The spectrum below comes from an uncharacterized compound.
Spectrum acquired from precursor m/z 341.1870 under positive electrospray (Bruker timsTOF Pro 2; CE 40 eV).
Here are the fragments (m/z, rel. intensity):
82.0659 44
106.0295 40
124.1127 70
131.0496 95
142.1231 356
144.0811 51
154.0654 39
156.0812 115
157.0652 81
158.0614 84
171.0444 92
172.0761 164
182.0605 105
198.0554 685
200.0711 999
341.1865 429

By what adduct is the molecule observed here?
[M+H]+
Mass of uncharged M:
340.1787
Formula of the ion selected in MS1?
C20H25N2O3+
Assign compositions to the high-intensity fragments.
200.0711 C12H10NO2+, 198.0554 C12H8NO2+, 182.0605 C12H8NO+, 172.0761 C11H10NO+, 158.0614 C10H8NO+, 156.0812 C11H10N+, 142.1231 C8H16NO+, 124.1127 C8H14N+
Which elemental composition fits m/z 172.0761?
C11H10NO+
Loss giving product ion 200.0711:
C8H15NO
From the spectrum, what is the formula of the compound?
C20H24N2O3
Calc. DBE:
10
Q: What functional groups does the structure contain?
amide, alcohol, benzene ring, pyridine, piperidine
Give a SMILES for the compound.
CC(CO)C1CCN(C(=O)c2cnccc2Oc2ccccc2)CC1
